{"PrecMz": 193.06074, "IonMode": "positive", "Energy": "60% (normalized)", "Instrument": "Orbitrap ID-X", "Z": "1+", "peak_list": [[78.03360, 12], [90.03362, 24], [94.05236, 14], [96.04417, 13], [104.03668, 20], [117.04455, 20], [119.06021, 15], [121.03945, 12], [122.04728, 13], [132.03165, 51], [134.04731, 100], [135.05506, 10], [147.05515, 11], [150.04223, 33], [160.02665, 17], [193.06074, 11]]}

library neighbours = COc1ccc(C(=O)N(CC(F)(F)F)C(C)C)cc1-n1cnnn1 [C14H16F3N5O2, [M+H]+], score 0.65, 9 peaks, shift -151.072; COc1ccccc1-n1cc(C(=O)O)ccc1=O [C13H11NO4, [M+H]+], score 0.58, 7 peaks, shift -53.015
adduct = [M+H]+
formula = C9H8N2O3
fragments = 150.04223 C7H6N2O2+; 134.04731 C7H6N2O+; 132.03165 C7H4N2O+
smiles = COc1ccn2ccnc2c1C(=O)O
name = 7-METHOXYIMIDAZO[1,2-A]PYRIDINE-8-CARBOXYLIC ACID
